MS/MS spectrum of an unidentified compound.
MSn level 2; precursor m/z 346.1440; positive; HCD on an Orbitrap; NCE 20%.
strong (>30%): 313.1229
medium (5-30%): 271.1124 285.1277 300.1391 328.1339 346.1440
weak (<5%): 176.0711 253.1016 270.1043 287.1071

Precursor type [M+H]+; M(neutral) = 346.1440 - 1.0073 = 345.1367 Da.
My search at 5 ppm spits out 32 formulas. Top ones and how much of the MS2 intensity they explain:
C13H21FN5O3P +0.3 ppm, 100%
C22H19NO3 +0.7 ppm, 100%
C14H20F5NO3 +1.1 ppm, 97%
C12H17F2N7O3 +1.8 ppm, 100%
Parsimony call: C22H19NO3 (+0.7 ppm, RDBE 14) beats C12H17F2N7O3, which covers the fragments equally but needs more heteroatom kinds.
Peak-by-peak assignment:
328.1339 C22H18NO2+, loss of water (H2O)
313.1229 C22H17O2+, loss of H3NO
300.1391 C21H18NO+, loss of CH2O2
285.1277 C21H17O+, loss of CH3NO2
271.1124 C20H15O+, loss of C2H5NO2
270.1043 C20H14O+, loss of C2H6NO2
253.1016 C20H13+, loss of C2H7NO3
176.0711 C10H10NO2+, loss of C12H10O
Identified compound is HDAC8-IN-1; C22H19NO3; O=C(C=Cc1ccc(OC)cc1-c1ccc(-c2ccccc2)cc1)NO
